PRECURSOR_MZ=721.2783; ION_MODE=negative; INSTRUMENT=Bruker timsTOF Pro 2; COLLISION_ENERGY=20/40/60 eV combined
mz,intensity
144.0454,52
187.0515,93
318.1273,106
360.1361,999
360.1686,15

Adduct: [2M-H]-
Formula: C21H19N3O3
Precursor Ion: C42H37N6O6-
Fragments: 360.1361 C21H18N3O3-, 187.0515 C10H7N2O2-, 144.0454 C9H6NO-
Rdbe: 14
Smiles: CC(=O)N1CCC(NC(=O)c2c[nH]c(=O)c3ccccc23)c2ccccc21
